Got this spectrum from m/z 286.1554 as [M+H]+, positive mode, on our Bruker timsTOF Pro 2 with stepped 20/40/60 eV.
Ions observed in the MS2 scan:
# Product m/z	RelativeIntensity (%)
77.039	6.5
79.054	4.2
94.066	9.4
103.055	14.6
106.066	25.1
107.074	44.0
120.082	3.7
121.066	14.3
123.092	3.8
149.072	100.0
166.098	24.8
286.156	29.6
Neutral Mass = 285.1477
Precursor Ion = C16H20N3O2+
Fragments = 166.098 C8H12N3O+; 149.072 C8H9N2O+; 107.074 C7H9N+; 106.066 C7H8N+; 103.055 C8H7+
Diagnostic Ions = 77.039 = phenyl
Formula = C16H19N3O2
Rdbe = 9
Groups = alcohol; urea; benzene ring; pyridine
Smiles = Cc1ccc(CNC(=O)NC(CO)c2ccccc2)cn1
Name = 1-[(1S)-2-hydroxy-1-phenylethyl]-3-[(6-methylpyridin-3-yl)methyl]urea
